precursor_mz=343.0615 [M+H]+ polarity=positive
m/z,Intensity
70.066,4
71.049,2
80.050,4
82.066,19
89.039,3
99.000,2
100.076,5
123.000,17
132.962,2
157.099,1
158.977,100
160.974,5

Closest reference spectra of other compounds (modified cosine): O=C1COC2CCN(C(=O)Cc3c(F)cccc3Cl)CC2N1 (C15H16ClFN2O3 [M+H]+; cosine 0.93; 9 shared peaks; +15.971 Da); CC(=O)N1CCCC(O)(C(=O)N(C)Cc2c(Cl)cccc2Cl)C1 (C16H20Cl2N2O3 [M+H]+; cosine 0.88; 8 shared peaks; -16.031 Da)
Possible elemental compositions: C15H16Cl2N2O3 (+1.2 ppm), C11H16F2N2O4S2 (+6.6 ppm), C12H16ClFO8 (+7.2 ppm); 130 CHNOPSFCl formulas within 10 ppm
Identify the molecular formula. C15H16Cl2N2O3
Assign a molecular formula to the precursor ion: C15H17Cl2N2O3+
Main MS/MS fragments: 158.977 C7H5Cl2+; 123.000 C7H4Cl+; 82.066 C5H8N+
Give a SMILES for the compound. O=C1COC2CCN(C(=O)Cc3ccc(Cl)c(Cl)c3)CC2N1
MS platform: Bruker timsTOF Pro 2
Collision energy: 60 eV
CCS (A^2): 173.3
